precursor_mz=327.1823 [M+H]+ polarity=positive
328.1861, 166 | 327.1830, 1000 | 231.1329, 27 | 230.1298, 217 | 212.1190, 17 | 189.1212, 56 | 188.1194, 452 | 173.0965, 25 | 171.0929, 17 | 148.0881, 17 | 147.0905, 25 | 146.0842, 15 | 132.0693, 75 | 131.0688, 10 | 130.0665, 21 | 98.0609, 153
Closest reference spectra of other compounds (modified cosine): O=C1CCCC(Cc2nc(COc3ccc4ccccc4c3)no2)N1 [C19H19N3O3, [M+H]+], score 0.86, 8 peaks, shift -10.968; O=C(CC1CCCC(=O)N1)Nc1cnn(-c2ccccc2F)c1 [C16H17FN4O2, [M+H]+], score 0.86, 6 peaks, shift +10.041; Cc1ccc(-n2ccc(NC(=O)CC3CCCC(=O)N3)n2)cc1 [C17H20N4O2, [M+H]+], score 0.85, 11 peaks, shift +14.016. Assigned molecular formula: C18H22N4O2. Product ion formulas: 230.1298 C13H16N3O+; 188.1194 C11H14N3+; 132.0693 C8H8N2+; 98.0609 C5H8NO+. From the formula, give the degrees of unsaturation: 10. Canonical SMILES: Cc1cc(C)n(-c2cccc(NC(=O)CC3CCCC(=O)N3)c2)n1. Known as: N-[3-(3,5-dimethyl-1H-pyrazol-1-yl)phenyl]-2-(6-oxopiperidin-2-yl)acetamide. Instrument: Bruker timsTOF Pro 2. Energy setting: stepped 20/40/60 eV. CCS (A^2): 172.6.
